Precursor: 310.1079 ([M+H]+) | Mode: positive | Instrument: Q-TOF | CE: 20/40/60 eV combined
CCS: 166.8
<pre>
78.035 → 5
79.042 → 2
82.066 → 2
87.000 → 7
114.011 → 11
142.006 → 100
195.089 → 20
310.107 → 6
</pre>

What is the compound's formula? C13H16ClN5O2
Fragment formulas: 195.089 C8H11N4O2+; 142.006 C6H5ClNO+; 114.011 C5H5ClN+
Predicted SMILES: Cn1cc(Cl)cc1C(=O)N1CCC(O)(Cn2ccnn2)C1
Chemical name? 1-(4-chloro-1-methyl-1H-pyrrole-2-carbonyl)-3-[(1H-1,2,3-triazol-1-yl)methyl]pyrrolidin-3-ol
